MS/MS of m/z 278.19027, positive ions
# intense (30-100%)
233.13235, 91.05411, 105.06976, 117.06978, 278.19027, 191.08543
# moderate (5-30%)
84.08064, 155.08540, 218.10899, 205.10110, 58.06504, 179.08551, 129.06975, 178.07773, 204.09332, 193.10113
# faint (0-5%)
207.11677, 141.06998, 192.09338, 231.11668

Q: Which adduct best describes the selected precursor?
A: [M+H]+
Q: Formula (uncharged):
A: C20H23N
Q: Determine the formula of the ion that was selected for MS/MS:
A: C20H24N+
Q: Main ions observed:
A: 233.13235 C18H17+, 191.08543 C15H11+, 117.06978 C9H9+, 105.06976 C8H9+, 91.05411 C7H7+
Q: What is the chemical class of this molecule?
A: Benzenoids / Dibenzocycloheptenes
Q: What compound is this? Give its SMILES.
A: CN(C)CCC=C1c2ccccc2CCc2ccccc21
Q: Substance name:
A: amitriptyline
Q: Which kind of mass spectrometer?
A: Orbitrap ID-X
Q: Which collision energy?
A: 30% (normalized)
